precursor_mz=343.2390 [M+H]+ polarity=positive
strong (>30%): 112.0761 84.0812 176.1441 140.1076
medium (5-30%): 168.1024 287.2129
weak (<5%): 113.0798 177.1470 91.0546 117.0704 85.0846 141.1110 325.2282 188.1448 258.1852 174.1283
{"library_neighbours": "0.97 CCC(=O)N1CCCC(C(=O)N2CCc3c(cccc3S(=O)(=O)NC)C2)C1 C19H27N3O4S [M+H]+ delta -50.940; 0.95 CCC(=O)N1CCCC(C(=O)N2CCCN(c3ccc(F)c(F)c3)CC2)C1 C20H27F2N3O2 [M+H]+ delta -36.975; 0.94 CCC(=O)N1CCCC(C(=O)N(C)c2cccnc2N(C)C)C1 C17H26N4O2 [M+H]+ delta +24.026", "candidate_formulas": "C14H30N8S (+0.9 ppm), C21H30N2O2 (+2.9 ppm), C10H30N8O5 (-6.4 ppm), C26H30 (-8.8 ppm); 20 CHNOPSFCl formulas within 10 ppm", "formula": "C21H30N2O2", "diagnostic_ions": "91.0546 = benzyl/tropylium; 84.0812 = tetrahydropyridinium (piperidine type)", "smiles": "C(=O)(C1CCCN(C(=O)CC)C1)N1CCCCC1Cc1ccccc1", "instrument": "Bruker timsTOF Pro 2", "collision_energy": "40 eV", "ccs": "178.4"}
